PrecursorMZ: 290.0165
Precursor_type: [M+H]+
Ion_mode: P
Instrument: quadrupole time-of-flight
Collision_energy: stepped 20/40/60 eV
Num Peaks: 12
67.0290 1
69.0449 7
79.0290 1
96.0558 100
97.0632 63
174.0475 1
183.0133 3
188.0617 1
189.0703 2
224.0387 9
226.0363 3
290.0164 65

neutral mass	289.0088
precursor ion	C10H10ClFN3O2S+
formula	C10H9ClFN3O2S
groups	aniline nitrogen, sulfonamide, benzene ring, pyrazole, aryl fluoride, aryl chloride
smiles	Cn1ccc(NS(=O)(=O)c2ccc(Cl)cc2F)n1
name	4-chloro-2-fluoro-N-(1-methyl-1H-pyrazol-3-yl)benzene-1-sulfonamide
